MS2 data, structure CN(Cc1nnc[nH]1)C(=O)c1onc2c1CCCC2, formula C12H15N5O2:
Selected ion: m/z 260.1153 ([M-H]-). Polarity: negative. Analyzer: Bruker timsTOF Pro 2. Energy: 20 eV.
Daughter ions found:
179.083 999 C9H11N2O2-
260.116 870 C12H14N5O2-
122.061 776 C7H8NO-
66.035 94 C4H4N-
161.072 60 C9H9N2O-
111.066 53 C4H7N4-
181.073 36
232.121 30 C11H14N5O-
126.056 28
159.056 22 C9H7N2O-
109.051 20 C4H5N4-
CCS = 159.1
